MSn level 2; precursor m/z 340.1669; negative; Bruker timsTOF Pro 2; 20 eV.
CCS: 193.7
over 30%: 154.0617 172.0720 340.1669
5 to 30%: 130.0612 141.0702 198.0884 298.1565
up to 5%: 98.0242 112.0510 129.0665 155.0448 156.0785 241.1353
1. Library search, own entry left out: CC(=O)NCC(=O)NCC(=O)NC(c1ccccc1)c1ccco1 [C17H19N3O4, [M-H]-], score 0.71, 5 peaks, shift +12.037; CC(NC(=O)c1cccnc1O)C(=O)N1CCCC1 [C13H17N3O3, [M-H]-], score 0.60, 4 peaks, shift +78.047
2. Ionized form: [M-H]-
3. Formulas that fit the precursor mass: C11H25ClFN7O2 (-0.2 ppm), C19H23N3O3 (+0.7 ppm), C15H27F3NO2P (+3.0 ppm), C14H23F4N3O2 (+4.5 ppm), C19H26ClF2N (+5.8 ppm); 43 CHNOPSFCl formulas within 10 ppm
4. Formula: C19H23N3O3
5. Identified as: 2-acetamido-N-({[1-(naphthalen-2-yl)propan-2-yl]carbamoyl}methyl)acetamide
6. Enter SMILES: CC(=O)NCC(=O)NCC(=O)NC(C)Cc1ccc2ccccc2c1
